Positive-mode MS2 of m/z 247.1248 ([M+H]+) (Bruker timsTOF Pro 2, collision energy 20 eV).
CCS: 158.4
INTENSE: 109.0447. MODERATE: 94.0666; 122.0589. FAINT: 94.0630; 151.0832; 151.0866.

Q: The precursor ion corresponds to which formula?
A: C14H16FN2O+
Q: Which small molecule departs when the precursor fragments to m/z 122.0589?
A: C7H8FN
Q: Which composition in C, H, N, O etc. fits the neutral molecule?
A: C14H15FN2O
Q: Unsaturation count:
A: 8
Q: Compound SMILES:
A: N#CC1(C(=O)NCc2ccc(F)cc2)CCCC1
Q: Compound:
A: 1-cyano-N-[(4-fluorophenyl)methyl]cyclopentane-1-carboxamide
